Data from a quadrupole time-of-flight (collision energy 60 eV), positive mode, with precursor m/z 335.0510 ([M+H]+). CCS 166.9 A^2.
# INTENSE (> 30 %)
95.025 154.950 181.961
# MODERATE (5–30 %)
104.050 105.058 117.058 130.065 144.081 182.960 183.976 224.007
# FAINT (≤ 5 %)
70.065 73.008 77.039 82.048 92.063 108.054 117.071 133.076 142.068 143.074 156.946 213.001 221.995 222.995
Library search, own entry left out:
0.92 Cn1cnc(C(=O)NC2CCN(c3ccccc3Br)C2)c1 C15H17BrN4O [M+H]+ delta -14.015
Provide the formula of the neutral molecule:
C14H15BrN4O
Note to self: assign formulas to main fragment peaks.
183.976 C7H7BrN+, 181.961 C7H5BrN+, 154.950 C6H4Br+, 144.081 C10H10N+, 130.065 C9H8N+, 117.058 C8H7N+, 104.050 C7H6N+, 95.025 C4H3N2O+
Groups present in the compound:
amide, aniline nitrogen, benzene ring, pyrrolidine, pyrazole, aryl bromide
Structure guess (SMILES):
O=C(NC1CCN(c2ccccc2Br)C1)c1cn[nH]c1
